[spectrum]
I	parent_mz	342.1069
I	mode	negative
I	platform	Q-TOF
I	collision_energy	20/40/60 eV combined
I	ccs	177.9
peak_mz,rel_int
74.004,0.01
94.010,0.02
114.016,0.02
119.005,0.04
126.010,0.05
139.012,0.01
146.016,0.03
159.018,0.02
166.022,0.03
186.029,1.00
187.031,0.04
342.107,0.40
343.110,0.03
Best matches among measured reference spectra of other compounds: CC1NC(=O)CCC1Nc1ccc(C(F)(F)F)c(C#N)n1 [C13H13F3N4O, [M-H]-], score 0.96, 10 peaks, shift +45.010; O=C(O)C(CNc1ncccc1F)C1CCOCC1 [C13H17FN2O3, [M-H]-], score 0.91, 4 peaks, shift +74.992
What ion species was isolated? [M-H]-
So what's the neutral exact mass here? 343.1144
Candidate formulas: C13H13N9O3 (+0.1 ppm), C15H16F3N3O3 (-0.6 ppm), C13H21N5O2S2 (+1.5 ppm), C14H21ClF3NO3 (-5.9 ppm), C13H24ClFNO4P (+7.7 ppm); 70 CHNOPSFCl formulas within 10 ppm
What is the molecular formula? C15H16F3N3O3
Precursor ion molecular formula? C15H15F3N3O3-
What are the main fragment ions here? 186.029 C7H3F3N3-, 166.022 C7H2F2N3-, 146.016 C7HFN3-
Please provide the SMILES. N#Cc1nc(NCC(C(=O)O)C2CCOCC2)ccc1C(F)(F)F
